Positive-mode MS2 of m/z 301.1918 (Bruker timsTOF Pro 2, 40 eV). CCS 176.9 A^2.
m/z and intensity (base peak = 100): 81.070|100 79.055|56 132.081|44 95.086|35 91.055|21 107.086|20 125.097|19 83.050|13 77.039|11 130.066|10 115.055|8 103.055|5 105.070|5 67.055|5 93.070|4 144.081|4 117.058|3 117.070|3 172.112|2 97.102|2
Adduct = [M+H]+
Formula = C18H24N2O2
Precursor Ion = C18H25N2O2+
Smiles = C1COCCC1(C(=O)NC1Cc2ccccc2C1N)C1CC1
